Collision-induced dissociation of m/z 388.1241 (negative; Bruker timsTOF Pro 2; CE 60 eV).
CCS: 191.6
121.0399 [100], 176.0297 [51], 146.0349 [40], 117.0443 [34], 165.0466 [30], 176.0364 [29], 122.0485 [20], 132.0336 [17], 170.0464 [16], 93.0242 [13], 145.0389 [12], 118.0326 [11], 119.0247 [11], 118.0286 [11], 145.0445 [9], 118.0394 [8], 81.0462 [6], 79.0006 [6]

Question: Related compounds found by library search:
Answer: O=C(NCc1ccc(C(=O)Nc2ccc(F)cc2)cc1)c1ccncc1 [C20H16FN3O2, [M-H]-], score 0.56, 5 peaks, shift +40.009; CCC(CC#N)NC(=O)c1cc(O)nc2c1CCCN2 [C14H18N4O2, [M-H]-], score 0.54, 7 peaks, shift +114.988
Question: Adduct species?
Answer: [M+HCOO]-
Question: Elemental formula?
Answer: C14H16F3N5O2
Question: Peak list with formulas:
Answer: 146.0349 C7H4N3O-, 121.0399 C6H5N2O-, 117.0443 C7H5N2-
Question: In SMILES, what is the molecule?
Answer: Cn1cc(CNC(=O)NCc2ccnc(OCC(F)(F)F)c2)cn1
